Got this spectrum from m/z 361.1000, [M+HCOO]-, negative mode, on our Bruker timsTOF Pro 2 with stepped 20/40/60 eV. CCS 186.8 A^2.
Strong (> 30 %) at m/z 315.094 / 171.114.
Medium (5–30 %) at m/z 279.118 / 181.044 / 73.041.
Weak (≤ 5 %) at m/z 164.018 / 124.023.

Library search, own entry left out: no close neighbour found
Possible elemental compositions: C17H14F2N2O2 (-1.7 ppm), C14H21ClN2O2S (+1.8 ppm), C10H20O11 (+3.9 ppm), C9H22Cl2N6S (+4.5 ppm), C9H21FN4O3S2 (-6.7 ppm); 62 CHNOPSFCl formulas within 10 ppm
Molecular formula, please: C14H21ClN2O2S
Which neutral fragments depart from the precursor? CH2O2 (formic acid from the adduct) to 315.094
Translate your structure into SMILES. CC(C)(C)CC(=O)NCC(=O)NCCc1ccc(Cl)s1
Chemical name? N-({[2-(5-chlorothiophen-2-yl)ethyl]carbamoyl}methyl)-3,3-dimethylbutanamide
